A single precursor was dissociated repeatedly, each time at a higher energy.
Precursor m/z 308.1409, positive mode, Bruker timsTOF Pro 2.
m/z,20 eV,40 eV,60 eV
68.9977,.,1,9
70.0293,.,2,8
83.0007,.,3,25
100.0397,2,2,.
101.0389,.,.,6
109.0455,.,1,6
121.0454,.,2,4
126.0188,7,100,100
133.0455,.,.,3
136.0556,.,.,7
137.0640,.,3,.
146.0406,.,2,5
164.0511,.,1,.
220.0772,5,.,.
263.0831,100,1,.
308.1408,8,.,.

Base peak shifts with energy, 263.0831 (C13H12FN2O3+) first, then 126.0188 (C5H4NO3+) at the top of the ramp.
Which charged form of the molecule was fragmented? [M+H]+. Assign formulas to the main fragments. 263.0831 C13H12FN2O3+, 126.0188 C5H4NO3+, 83.0007 C3HNO2+. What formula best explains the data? C15H18FN3O3. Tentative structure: COc1cc(C(=O)NCC(c2cccc(F)c2)N(C)C)on1.
